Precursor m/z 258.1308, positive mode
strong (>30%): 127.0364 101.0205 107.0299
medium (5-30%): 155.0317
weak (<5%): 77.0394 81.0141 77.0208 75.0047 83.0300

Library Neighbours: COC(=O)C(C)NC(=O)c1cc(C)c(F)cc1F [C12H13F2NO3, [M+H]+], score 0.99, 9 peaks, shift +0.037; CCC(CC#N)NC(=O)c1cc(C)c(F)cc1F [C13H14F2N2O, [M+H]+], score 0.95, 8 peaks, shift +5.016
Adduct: [M+H]+
Formula: C13H17F2NO2
Smiles: Cc1cc(C(=O)NC(CO)C(C)C)c(F)cc1F
Instrument: Bruker timsTOF Pro 2
Collision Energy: 60 eV
